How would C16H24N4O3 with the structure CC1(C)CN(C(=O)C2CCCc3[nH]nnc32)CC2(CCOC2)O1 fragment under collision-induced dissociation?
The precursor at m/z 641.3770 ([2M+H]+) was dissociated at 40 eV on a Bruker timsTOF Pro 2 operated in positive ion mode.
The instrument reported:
peak 83.0496 / 25
peak 249.1357 / 44
peak 303.1821 / 190
peak 321.1919 / 999
